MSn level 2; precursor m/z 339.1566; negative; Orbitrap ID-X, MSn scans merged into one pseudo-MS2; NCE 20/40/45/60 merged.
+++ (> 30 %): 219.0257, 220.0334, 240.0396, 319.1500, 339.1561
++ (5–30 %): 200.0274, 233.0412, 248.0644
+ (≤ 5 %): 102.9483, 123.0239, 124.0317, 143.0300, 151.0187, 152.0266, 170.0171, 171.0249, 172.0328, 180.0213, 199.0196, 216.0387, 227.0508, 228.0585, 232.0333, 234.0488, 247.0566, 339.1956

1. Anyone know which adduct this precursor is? [M-H]-
2. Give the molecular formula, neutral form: C19H23F3O2
3. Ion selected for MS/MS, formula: C19H22F3O2-
4. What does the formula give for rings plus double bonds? 7
5. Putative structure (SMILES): CCCCCCCCC=C1C=C(C(F)(F)F)c2cc(O)c(O)cc21
6. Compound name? (E/Z)-E64FC26
